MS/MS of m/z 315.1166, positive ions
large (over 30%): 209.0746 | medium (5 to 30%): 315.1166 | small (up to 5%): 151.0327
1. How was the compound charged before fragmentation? [M+H]+
2. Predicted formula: C17H18N2O2S
3. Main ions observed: 209.0746 C10H13N2OS+
4. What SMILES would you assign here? CC1COc2ccccc2CN1C(=O)c1csc(C2CC2)n1
5. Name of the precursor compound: 4-(2-cyclopropyl-1,3-thiazole-4-carbonyl)-3-methyl-2,3,4,5-tetrahydro-1,4-benzoxazepine
6. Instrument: Orbitrap ID-X
7. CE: 20% (normalized)
